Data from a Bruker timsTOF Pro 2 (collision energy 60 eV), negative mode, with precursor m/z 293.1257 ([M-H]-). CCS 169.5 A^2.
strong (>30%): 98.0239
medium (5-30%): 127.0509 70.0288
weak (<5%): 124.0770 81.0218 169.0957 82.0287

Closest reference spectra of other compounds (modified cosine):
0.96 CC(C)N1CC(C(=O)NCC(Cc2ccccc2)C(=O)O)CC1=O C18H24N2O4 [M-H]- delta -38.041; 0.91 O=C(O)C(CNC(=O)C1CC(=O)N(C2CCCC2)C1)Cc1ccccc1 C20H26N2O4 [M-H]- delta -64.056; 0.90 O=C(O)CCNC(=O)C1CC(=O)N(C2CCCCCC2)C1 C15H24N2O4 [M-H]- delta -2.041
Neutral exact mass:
294.1328
Formula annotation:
C13H18N4O4
For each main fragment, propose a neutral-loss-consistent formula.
127.0509 C5H7N2O2-, 124.0770 C7H10NO-, 98.0239 C4H4NO2-, 70.0288 C3H4NO-
Please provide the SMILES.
CC(C)N1CC(C(=O)Nc2ccn(CC(=O)O)n2)CC1=O
